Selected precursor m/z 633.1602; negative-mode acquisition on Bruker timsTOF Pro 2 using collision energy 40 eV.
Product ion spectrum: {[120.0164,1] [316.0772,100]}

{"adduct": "[2M-H]-", "neutral_mass": "317.0834", "formula": "C15H15N3O3S"}
